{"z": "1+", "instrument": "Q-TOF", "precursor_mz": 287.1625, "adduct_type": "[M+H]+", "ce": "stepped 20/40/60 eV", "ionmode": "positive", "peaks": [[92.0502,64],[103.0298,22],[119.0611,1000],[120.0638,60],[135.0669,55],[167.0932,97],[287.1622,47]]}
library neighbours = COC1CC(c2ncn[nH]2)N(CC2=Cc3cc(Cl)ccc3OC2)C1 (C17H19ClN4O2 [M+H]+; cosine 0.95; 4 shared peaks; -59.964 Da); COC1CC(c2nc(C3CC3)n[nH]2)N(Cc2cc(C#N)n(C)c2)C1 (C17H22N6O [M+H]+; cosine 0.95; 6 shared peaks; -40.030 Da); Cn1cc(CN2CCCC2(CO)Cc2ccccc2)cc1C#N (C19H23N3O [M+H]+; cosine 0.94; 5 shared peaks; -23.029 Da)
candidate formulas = C14H18N6O (+3.5 ppm), C9H24FN4O3P (-6.2 ppm), C9H18F4N6 (+8.1 ppm), C13H22N2O5 (+8.2 ppm); 20 CHNOPSFCl formulas within 10 ppm
formula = C14H18N6O
precursor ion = C14H19N6O+
fragments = 167.0932 C7H11N4O+; 135.0669 C6H7N4+; 119.0611 C7H7N2+; 92.0502 C6H6N+
rdbe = 9
smiles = COC1CC(c2ncn[nH]2)N(Cc2cc(C#N)n(C)c2)C1
